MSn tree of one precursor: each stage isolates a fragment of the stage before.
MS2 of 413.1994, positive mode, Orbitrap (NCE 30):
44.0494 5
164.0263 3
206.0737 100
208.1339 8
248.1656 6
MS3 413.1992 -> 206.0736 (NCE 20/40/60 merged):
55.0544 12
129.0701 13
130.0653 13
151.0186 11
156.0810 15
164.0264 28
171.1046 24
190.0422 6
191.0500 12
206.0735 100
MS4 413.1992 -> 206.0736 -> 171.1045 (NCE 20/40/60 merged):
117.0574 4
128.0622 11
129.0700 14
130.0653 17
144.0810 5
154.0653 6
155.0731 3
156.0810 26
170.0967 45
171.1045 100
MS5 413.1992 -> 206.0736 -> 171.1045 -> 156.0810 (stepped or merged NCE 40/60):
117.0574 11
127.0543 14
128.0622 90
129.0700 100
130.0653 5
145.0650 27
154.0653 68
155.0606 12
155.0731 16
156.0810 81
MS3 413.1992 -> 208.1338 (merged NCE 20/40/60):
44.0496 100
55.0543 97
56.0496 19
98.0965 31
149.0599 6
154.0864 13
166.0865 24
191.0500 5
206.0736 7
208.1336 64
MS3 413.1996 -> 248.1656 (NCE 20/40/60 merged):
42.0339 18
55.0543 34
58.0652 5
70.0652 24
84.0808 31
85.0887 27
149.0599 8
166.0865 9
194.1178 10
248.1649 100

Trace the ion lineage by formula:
C24H30ClN2O2+ -(C12H17NO2)-> C12H13ClN+ -(Cl)-> C12H13N+ -(CH3)-> C11H10N+
C24H30ClN2O2+ -(C12H12ClN)-> C12H18NO2+
C24H30ClN2O2+ -(C9H8ClN)-> C15H22NO2+
- Which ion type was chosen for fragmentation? [M+H]+
- Best-fit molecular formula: C24H29ClN2O2
- Structure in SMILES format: c1c(Cl)ccc2[nH]cc(CC(C)(C)NCCOc3ccccc3OCC3CC3)c12
